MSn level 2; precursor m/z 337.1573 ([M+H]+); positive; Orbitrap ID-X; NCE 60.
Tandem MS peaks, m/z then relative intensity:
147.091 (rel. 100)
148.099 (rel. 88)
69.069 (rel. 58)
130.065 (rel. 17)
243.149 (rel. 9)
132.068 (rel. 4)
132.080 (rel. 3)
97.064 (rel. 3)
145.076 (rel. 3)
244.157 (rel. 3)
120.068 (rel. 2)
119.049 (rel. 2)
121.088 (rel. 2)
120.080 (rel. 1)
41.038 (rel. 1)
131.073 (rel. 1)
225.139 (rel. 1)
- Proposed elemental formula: C17H24N2O3S
- Output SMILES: C1CCCC1C(=O)Nc1ccc2c(c1)N(S(=O)(=O)CC)CCC2
